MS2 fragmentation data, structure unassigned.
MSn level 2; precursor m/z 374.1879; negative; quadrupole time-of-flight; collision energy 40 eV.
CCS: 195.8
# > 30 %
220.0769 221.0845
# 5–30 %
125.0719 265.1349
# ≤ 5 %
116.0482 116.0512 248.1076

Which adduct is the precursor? [M-H]-
What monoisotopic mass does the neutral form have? 375.1947
Which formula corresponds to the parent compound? C23H25N3O2
Unsaturation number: 13
Molecular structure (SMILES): C(CNC(=O)C12CC(CN1)C2)(c1ccc(OC)cc1)c1c[nH]c2ccccc12
